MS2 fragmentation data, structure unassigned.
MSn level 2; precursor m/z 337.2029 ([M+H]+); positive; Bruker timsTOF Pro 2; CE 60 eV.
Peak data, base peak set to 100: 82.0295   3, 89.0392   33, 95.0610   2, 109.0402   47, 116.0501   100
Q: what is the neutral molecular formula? C20H24N4O
Give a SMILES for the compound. C=CCN(Cc1cccc(C#N)c1)C(=O)c1cn(C(C)(C)C)nc1C
